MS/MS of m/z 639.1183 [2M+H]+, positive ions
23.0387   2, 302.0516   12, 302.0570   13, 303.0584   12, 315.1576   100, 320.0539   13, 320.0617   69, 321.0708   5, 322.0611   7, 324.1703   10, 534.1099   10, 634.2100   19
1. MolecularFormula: C12H17NO5S2
2. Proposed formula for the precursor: C24H35N2O10S4+
3. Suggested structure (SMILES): Cc1ccc(S(=O)(=O)NCCS(C)=O)c(C)c1C(=O)O
4. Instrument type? Bruker timsTOF Pro 2
5. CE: 20 eV
6. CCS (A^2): 230.6
